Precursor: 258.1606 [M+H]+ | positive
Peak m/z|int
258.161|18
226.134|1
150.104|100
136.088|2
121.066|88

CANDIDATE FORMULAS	C15H19N3O (+2.0 ppm), C12H20FN3O2 (-2.5 ppm), C14H24ClNO (-5.1 ppm), C9H21F2N3O3 (-6.9 ppm), C10H19F4N3 (+7.1 ppm); 8 CHNOPSFCl formulas within 10 ppm
FORMULA	C15H19N3O
FRAGMENTS	150.104 C8H12N3+; 121.066 C8H9O+
DIAGNOSTIC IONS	121.066 = methoxybenzyl
SMILES	COc1ccc(CN(C)c2nc(C)cc(C)n2)cc1
INSTRUMENT	Bruker timsTOF Pro 2
COLLISION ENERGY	20 eV
CCS	157.7
